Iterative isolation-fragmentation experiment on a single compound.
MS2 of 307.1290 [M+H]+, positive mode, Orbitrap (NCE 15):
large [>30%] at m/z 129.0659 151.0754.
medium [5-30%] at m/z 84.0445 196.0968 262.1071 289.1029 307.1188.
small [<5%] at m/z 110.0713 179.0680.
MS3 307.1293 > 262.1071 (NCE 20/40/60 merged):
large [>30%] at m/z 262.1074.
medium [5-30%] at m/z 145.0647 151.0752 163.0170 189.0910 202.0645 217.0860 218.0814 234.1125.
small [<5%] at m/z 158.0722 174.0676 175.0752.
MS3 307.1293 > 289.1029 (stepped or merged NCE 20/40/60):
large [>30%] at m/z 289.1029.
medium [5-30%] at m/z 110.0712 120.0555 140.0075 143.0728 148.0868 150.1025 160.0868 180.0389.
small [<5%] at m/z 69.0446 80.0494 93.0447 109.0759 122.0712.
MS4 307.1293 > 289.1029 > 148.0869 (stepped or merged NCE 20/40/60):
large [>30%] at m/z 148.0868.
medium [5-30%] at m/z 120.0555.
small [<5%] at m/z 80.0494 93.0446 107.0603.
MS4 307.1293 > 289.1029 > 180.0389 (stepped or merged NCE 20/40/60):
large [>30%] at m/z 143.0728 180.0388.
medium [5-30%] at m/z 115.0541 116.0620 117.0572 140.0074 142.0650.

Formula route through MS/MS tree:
C15H19N2O5+ -(CH3NO)-> C14H16NO4+
formula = C15H18N2O5
smiles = COc1ccc(CC(=O)NC2CCC(=O)NC2=O)cc1OC
